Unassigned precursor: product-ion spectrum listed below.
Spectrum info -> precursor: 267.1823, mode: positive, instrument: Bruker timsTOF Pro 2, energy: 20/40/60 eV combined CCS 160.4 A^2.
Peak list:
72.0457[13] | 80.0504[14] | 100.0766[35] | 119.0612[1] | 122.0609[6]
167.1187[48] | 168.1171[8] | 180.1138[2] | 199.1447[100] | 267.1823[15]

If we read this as [M+H]+, the neutral should be 267.1823 - 1.0073 = 266.1750 Da.
Neutral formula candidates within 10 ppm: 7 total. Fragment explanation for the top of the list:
C10H23FN4O3 -1.5 ppm, 21%
C13H22N4O2 +2.8 ppm, 100%
C11H27N2O3P -3.4 ppm, 26%
C8H23ClN8 +6.0 ppm, 4%
C10H26N4O2S -9.9 ppm, 25%
Looks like C13H22N4O2 is the answer: fragments fit, +2.8 ppm, RDBE 5.
Interpretation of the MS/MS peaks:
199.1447 C10H19N2O2+, loss of C3H4N2
167.1187 C9H15N2O+, loss of C4H8N2O
122.0609 C7H8NO+, loss of C6H15N3O
100.0766 C5H10NO+, loss of C8H13N3O
80.0504 C5H6N+, loss of C8H17N3O2
72.0457 C3H6NO+, loss of C10H17N3O
Bond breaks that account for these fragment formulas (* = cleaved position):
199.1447 *C1CC(OC)CN1CCC(=O)N(C)C
167.1187 *C1CC(*)N(CCC(=O)N(C)C)C1
100.0766 *CCC(=O)N(C)C
72.0457 *C(=O)N(C)C
Everything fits 3-[(4R)-2-(1H-imidazol-2-yl)-4-methoxypyrrolidin-1-yl]-N,N-dimethylpropanamide, C13H22N4O2, SMILES COC1CC(c2ncc[nH]2)N(CCC(=O)N(C)C)C1.
